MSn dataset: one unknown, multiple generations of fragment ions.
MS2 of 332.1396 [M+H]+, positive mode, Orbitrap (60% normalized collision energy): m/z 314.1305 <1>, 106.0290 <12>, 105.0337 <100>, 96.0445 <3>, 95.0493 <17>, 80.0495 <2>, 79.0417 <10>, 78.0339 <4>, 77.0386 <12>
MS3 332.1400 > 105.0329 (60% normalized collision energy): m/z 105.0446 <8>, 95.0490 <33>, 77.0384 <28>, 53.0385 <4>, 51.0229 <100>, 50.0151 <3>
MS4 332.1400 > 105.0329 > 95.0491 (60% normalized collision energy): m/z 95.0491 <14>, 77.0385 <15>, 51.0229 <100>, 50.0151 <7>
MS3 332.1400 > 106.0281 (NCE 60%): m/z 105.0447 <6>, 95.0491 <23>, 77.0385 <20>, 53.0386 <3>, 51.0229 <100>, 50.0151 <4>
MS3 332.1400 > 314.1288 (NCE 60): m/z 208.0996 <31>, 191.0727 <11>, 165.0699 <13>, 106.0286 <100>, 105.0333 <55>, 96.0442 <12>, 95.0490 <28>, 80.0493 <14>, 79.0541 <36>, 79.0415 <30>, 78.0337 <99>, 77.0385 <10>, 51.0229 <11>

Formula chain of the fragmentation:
C20H18N3O2+ -(C13H13N3O)-> C7H5O+
C20H18N3O2+ -(C14H14N2O)-> C6H4NO+
C20H18N3O2+ -(H2O)-> C20H16N3O+
FORMULA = C20H17N3O2
SMILES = Cc1cc(NC(=O)c2ccncc2)ccc1NC(=O)c1ccccc1
